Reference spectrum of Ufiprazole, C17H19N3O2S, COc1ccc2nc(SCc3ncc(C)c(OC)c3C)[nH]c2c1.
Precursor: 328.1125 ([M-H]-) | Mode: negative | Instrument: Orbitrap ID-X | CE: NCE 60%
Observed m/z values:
57.9753;9
162.9971;100
164.0049;76
